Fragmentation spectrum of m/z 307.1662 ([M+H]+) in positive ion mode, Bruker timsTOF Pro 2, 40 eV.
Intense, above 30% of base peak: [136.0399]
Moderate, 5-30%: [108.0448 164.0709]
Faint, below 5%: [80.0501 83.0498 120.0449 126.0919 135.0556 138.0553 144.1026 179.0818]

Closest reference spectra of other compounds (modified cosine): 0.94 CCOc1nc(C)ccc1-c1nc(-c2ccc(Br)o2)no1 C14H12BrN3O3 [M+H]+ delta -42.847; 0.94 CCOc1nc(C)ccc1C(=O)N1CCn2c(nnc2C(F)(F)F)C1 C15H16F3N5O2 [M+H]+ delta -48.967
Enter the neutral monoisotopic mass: 306.1580
Based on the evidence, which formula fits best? C16H22N2O4
Report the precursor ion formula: C16H23N2O4+
Resolved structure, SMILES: CCOc1nc(C)ccc1C(=O)N1CCOCC12CCOC2
Exam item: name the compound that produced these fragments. 6-(2-ethoxy-6-methylpyridine-3-carbonyl)-2,9-dioxa-6-azaspiro[4.5]decane
